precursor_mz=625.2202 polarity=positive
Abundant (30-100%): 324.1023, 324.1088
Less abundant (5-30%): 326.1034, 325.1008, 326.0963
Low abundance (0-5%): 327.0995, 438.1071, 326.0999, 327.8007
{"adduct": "[2M+Na]+", "formula": "C14H20FNO3S", "precursor_ion": "C28H40F2N2NaO6S2+", "instrument": "Bruker timsTOF Pro 2", "collision_energy": "20 eV", "ccs": "249.7"}
